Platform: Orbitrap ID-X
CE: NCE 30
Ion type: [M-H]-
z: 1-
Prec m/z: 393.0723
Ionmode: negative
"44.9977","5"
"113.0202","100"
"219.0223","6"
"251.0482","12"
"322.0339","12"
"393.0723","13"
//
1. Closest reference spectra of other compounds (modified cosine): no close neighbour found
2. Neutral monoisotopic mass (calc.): 394.0799
3. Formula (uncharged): C18H16F2N2O4S
4. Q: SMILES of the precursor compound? COC(=O)c1c(NC(=O)c2c(F)cccc2F)sc2c1CCN(C(C)=O)C2
